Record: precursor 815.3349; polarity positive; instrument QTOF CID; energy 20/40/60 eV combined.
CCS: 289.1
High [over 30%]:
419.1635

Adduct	[2M+Na]+
Formula	C20H24N6OS
Fragments	419.1635 C20H24N6NaOS+
